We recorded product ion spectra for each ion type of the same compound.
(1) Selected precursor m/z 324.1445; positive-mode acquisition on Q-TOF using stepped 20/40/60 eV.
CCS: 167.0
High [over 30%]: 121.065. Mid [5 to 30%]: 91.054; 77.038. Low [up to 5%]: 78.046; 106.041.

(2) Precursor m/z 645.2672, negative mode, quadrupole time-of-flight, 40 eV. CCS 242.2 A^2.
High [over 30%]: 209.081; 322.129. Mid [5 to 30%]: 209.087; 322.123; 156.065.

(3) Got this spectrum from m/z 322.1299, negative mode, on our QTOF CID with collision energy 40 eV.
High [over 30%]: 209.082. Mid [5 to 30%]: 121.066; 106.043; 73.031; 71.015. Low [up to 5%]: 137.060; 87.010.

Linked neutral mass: 323.1372 from 324.1445 as [M+H]+, 323.1372 from 645.2672 as [2M-H]-, 323.1372 from 322.1299 as [M-H]-
Which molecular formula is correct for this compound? C16H21NO6. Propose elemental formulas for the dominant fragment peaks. from the [M-H]- precursor, 137.060 C8H9O2-, 121.066 C8H9O-, 106.043 C7H6O-, 73.031 C3H5O2-, 71.015 C3H3O2-. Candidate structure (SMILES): COc1cccc(COC(C)C(=O)N2CCOCC2C(=O)O)c1.
